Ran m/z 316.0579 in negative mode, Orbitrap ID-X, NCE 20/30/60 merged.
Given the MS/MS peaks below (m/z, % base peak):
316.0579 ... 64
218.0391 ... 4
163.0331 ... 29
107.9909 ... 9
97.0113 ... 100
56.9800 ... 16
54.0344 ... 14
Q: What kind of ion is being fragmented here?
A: [M-H]-
Q: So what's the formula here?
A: C15H15N3OS2
Q: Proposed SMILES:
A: c1(CNC(=O)c2cc(C)cs2)cc(-c2cccs2)nn1C
